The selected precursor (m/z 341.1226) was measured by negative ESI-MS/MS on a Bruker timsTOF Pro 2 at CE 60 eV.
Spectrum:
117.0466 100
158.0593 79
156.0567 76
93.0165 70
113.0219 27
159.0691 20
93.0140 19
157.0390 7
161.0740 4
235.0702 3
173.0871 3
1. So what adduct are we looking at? [M-H]-
2. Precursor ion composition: C18H15F2N4O-
3. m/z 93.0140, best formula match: C6H2F-
4. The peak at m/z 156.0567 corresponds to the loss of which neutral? C9H9F2NO
5. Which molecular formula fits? C18H16F2N4O
6. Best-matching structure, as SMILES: Cn1cnnc1-c1ccccc1NC(=O)CCc1cc(F)ccc1F
7. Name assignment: 3-(2,5-difluorophenyl)-N-[2-(4-methyl-4H-1,2,4-triazol-3-yl)phenyl]propanamide
